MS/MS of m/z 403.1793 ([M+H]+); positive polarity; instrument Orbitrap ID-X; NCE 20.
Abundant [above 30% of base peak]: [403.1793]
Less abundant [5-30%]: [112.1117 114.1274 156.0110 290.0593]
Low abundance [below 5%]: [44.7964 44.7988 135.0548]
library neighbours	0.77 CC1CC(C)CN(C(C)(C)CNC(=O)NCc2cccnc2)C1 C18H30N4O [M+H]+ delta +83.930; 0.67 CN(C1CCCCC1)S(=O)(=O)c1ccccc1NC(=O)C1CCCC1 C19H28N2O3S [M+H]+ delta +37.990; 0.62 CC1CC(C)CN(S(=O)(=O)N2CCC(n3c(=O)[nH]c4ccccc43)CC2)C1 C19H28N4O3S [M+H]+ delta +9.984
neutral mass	402.1726
formula	C20H26N4O3S
fragments	290.0593 C13H12N3O3S+, 156.0110 C6H6NO2S+, 135.0548 C7H7N2O+, 114.1274 C7H16N+, 112.1117 C7H14N+
smiles	CC1CC(C)CN(S(=O)(=O)c2ccc(NC(=O)NCc3cccnc3)cc2)C1
